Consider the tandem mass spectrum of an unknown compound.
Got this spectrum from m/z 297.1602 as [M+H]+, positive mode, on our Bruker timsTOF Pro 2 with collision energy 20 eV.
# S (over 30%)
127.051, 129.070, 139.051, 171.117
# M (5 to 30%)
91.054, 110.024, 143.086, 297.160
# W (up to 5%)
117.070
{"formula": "C18H20N2O2", "smiles": "C1CCC2CN(C(=O)Cc3ccon3)C2(c2ccccc2)C1"}
